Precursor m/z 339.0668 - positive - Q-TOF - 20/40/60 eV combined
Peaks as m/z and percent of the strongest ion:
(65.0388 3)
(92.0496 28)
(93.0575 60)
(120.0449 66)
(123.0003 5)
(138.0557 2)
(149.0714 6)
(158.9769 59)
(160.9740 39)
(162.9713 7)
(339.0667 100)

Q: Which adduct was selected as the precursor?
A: [M+H]+
Q: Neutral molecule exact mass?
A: 338.0589
Q: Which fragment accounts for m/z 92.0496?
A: C6H6N+
Q: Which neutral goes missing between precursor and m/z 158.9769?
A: C9H12N2O2
Q: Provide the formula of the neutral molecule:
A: C16H16Cl2N2O2
Q: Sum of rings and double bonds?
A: 9
Q: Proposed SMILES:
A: O=C(Cc1cccnc1)N(CCO)Cc1ccc(Cl)c(Cl)c1
